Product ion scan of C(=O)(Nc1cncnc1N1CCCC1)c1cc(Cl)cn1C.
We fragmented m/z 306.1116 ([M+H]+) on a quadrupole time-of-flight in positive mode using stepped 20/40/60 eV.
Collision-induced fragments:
Intense (30-100%): 191.0932 [C9H11N4O+], 306.1124 [C14H17ClN5O+]
Moderate (5-30%): 122.0352 [C5H4N3O+], 137.0464 [C5H5N4O+], 142.0058 [C6H5ClNO+], 149.0461 [C6H5N4O+]
Faint (0-5%): 95.0242, 109.0635, 114.0108 [C5H5ClN+], 116.0264 [C5H7ClN+], 121.0512 [C5H5N4+], 135.0668 [C6H7N4+], 235.0388 [C10H8ClN4O+]
Collision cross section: 173.6
